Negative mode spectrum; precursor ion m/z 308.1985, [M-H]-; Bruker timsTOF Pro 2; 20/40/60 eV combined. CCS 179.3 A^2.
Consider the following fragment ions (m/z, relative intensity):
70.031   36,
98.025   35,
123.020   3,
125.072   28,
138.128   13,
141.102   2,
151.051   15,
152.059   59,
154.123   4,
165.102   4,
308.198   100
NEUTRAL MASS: 309.2052
PRECURSOR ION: C16H26N3O3-
FORMULA: C16H27N3O3
RDBE: 5
SMILES: CCc1noc(C)c1NC(=O)N(CC(C)O)C1CCCCC1
